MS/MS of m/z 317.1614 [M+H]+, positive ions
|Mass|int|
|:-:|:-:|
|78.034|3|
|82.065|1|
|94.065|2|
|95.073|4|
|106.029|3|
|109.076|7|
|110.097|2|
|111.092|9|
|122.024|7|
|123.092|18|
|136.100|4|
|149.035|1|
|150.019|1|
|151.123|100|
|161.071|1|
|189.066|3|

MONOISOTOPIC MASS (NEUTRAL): 316.1535. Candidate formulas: C13H21FN4O4 (-1.8 ppm), C16H20N4O3 (+1.8 ppm), C15H25ClN2O3 (-3.9 ppm); 36 CHNOPSFCl formulas within 10 ppm. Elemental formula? C16H20N4O3. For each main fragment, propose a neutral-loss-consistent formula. 151.123 C9H15N2+; 123.092 C7H11N2+; 111.092 C6H11N2+. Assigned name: 6-{[1-(1,3,5-trimethyl-1H-pyrazol-4-yl)propyl]carbamoyl}pyridine-2-carboxylic acid. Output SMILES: n1(C)nc(C)c(C(CC)NC(=O)c2cccc(C(=O)O)n2)c1C. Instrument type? Bruker timsTOF Pro 2. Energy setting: 40 eV. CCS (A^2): 179.0.
